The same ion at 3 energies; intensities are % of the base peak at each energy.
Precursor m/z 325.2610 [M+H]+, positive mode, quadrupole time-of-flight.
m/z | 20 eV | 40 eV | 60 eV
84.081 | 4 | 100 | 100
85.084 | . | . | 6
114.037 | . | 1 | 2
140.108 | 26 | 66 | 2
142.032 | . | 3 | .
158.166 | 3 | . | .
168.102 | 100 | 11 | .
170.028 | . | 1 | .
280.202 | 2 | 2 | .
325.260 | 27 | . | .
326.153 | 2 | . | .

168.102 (C9H14NO2+) is most intense at low collision energy but is overtaken by 84.081 (C5H10N+) at high collision energy.
{"fragments": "168.102 C9H14NO2+, 140.108 C8H14NO+, 84.081 C5H10N+", "formula": "C17H32N4O2", "smiles": "CCC(=O)N1CCCCC1C(=O)N1CCN(CCN(C)C)CC1"}
